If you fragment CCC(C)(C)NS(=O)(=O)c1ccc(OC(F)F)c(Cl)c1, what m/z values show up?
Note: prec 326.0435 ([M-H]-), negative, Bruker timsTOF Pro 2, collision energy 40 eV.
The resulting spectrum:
63.9624:6[O2S-] 87.0121:4 105.0227:29 125.9878:6[C6H3ClO-] 126.9959:100[C6H4ClO-] 140.9985:7 141.9823:22 150.0588:14[C5H12NO2S-] 176.9931:16[C7H4ClF2O-] 182.0372:21 189.9468:6 192.0020:10 192.1020:12 196.0523:19 211.0754:8 240.9544:58[C7H4ClF2O3S-] 246.0513:20 255.9662:63[C7H5ClF2NO3S-] 276.0463:18[C11H15ClNO3S-] 326.0454:57[C12H15ClF2NO3S-]
